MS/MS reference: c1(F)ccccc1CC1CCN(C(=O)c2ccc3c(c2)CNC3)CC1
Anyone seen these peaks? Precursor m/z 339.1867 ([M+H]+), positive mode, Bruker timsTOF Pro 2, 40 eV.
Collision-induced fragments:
- [146.060,100]
- [109.045,30]
- [118.066,13]
- [91.055,11]
- [339.188,11]
- [119.050,10]
- [144.045,9]
- [117.058,8]
- [135.061,8]
- [149.077,3]
- [192.120,2]
Collision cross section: 188.9
